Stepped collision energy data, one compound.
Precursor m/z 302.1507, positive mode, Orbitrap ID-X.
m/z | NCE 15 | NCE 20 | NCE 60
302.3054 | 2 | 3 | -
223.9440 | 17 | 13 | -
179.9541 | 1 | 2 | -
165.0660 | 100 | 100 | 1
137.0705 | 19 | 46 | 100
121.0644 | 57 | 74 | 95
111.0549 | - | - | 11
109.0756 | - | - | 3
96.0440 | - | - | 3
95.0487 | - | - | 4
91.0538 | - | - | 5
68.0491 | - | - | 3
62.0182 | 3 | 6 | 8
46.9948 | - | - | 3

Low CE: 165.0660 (C8H9N2O2+) most intense. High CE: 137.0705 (C7H9N2O+) most intense.
Precursor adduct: [M+H]+. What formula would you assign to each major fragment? 165.0660 C8H9N2O2+; 137.0705 C7H9N2O+; 121.0644 C8H9O+; 111.0549 C5H7N2O+. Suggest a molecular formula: C16H19N3O3. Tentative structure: COc1ccc(CNC(=O)C(C)n2nc(C)ccc2=O)cc1.
